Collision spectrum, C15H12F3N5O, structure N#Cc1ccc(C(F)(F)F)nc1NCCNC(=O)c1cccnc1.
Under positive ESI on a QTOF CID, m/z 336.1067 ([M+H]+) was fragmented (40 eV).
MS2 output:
{(78.0337, 584)[C5H4N+] (106.0291, 999)[C6H4NO+] (149.0715, 121)[C8H9N2O+] (194.0523, 28)[C9H6F2N3+] (214.0591, 71)[C9H7F3N3+]}
Ion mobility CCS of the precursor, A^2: 176.6
